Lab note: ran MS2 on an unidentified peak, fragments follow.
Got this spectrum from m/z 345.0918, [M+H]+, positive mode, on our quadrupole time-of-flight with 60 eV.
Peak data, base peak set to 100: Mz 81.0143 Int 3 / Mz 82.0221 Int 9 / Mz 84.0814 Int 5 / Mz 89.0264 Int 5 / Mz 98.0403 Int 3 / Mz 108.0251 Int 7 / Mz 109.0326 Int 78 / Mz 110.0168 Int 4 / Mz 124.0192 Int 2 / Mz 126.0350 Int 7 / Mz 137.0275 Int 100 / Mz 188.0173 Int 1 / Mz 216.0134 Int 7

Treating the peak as [M+H]+ leaves a neutral of 345.0918 - 1.0073 = 344.0845 Da.
Taking C14H17FN2O5S from the 102 candidates at 10 ppm (+0.9 ppm error, RDBE 7).
Given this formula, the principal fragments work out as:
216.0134 C8H7FNO3S+, loss of C6H11NO2
108.0251 C6H3FN+, loss of C8H15NO5S
89.0264 C6H3N+, loss of C8H15FNO5S
84.0814 C5H10N+, loss of C9H8FNO5S
Answer: C14H17FN2O5S, CC1(C(=O)O)CCCN1C(=O)c1ccc(F)c(NS(C)(=O)=O)c1
